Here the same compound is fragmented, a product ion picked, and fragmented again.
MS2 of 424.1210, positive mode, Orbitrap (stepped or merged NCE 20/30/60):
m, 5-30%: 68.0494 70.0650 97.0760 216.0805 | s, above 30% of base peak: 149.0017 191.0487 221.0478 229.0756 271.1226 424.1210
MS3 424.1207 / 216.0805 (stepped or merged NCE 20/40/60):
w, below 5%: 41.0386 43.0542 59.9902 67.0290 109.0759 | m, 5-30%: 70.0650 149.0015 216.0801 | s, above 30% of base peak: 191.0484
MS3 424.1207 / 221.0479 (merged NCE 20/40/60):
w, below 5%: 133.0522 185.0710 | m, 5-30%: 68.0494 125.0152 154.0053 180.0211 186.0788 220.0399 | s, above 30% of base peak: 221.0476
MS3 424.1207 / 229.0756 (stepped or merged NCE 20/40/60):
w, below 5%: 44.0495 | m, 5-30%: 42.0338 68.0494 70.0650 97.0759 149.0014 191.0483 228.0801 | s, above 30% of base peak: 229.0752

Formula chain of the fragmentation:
C18H23ClN5O3S+, minus C7H13N3O2S gives C11H10ClN2O+
C18H23ClN5O3S+, minus C10H10ClNO gives C8H13N4O2S+
{"adduct": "[M+H]+", "formula": "C18H22ClN5O3S", "smiles": "CC(C)n1cnc(S(=O)(=O)N(C)C2CN(Cc3noc4ccc(Cl)cc34)C2)c1"}
